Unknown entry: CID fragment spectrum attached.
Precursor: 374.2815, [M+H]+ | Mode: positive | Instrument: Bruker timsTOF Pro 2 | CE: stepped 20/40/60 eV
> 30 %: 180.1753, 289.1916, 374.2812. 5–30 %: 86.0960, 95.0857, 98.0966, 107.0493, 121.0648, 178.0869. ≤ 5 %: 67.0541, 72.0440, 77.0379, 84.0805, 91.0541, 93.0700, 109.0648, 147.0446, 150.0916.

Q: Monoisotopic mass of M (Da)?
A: 373.2729
Q: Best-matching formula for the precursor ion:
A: C22H36N3O2+
Q: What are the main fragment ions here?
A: 289.1916 C17H25N2O2+; 180.1753 C12H22N+; 178.0869 C10H12NO2+; 107.0493 C7H7O+; 98.0966 C6H12N+
Q: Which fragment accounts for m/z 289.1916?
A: C17H25N2O2+
Q: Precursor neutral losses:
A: C5H11N (piperidine) to 289.1916
Q: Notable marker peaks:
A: 91.0541 = benzyl/tropylium, 84.0805 = tetrahydropyridinium (piperidine type)
Q: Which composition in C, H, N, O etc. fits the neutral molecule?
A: C22H35N3O2
Q: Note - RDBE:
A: 7
Q: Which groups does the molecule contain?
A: amide; secondary amine; tertiary amine; benzene ring; piperidine
Q: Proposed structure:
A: CNC(=O)COc1ccccc1CNCC1(N2CCCCC2)CCCCC1
